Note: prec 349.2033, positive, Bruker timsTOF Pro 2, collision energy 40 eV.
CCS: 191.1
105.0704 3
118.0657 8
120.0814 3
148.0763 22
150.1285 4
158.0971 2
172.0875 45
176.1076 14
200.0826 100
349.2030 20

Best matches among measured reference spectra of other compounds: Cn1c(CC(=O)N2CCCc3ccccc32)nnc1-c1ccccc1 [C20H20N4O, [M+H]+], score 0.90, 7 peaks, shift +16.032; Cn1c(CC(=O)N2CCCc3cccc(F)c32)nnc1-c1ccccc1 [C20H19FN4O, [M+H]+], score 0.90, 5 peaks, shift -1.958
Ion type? [M+H]+
Q: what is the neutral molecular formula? C21H24N4O
Determine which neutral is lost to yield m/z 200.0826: C10H15N
Output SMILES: CCN(C(=O)Cc1nnc(-c2ccccc2)n1C)c1cc(C)ccc1C
